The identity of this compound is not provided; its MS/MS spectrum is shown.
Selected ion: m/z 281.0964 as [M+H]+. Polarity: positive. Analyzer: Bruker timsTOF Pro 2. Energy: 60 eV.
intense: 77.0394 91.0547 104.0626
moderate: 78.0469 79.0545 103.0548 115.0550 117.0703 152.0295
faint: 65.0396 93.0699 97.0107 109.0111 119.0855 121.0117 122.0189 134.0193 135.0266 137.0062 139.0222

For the [M+H]+ case the neutral comes to 281.0964 - 1.0073 = 280.0891 Da.
Candidates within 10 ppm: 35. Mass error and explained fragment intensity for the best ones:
C13H16N2O3S +3.4 ppm, 98%
C11H13FN6S -5.4 ppm, 95%
C7H17N6O2PS +7.1 ppm, 99%
C8H14F2N6OS -9.5 ppm, 95%
Explained-intensity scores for C13H16N2O3S and C7H17N6O2PS are indistinguishable; the molecular formula is C13H16N2O3S (+3.4 ppm, RDBE 7).
Observed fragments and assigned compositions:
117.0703 C9H9+, loss of C4H8N2O3S
104.0626 C8H8+, loss of C5H9N2O3S
103.0548 C8H7+, loss of C5H10N2O3S
91.0547 C7H7+, loss of C6H10N2O3S; benzyl/tropylium
79.0545 C6H7+, loss of C7H10N2O3S
78.0469 C6H6+, loss of C7H11N2O3S
77.0394 C6H5+, loss of C7H12N2O3S; phenyl
The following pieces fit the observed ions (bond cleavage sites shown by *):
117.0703 *c1ccc(C(C)C)cc1
79.0545 *c1ccc(*)cc1
78.0469 *c1ccc(*)cc1
77.0394 *c1ccc(*)cc1
We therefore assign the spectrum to Cc1nonc1CS(=O)(=O)c1ccc(C(C)C)cc1, a compound of formula C13H16N2O3S.
